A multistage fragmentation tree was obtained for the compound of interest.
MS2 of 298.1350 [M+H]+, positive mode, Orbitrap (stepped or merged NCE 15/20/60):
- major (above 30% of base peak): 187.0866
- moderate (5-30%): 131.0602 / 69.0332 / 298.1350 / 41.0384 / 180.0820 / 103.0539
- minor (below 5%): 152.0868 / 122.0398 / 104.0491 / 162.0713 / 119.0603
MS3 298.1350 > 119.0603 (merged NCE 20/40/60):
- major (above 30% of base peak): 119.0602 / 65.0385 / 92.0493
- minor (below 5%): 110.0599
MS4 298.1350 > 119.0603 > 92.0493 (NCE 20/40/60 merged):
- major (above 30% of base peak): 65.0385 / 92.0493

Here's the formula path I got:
C17H17FN3O+ -(C10H10FNO)-> C7H7N2+ -(CHN)-> C6H6N+
Formula	C17H16FN3O
Smiles	c1cc(F)ccc1NC(=O)C(C)Cn1ncc2ccccc21
